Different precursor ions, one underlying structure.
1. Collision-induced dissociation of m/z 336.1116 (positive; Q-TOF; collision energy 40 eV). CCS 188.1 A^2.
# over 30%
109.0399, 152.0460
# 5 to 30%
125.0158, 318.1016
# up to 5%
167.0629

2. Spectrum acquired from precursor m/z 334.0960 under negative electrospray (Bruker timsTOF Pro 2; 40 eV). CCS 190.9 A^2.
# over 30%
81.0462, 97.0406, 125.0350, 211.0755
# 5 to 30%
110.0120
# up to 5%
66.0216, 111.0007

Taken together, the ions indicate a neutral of 335.1043 from 336.1116 as [M+H]+, 335.1033 from 334.0960 as [M-H]-.
formula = C16H18ClN3O3
fragments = from the [M+H]+ precursor, 318.1016 C16H17ClN3O2+, 152.0460 C6H6N3O2+, 125.0158 C7H6Cl+, 109.0399 C5H5N2O+
smiles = CC(C)C(NC(=O)c1cc(C(=O)O)nn1C)c1ccc(Cl)cc1
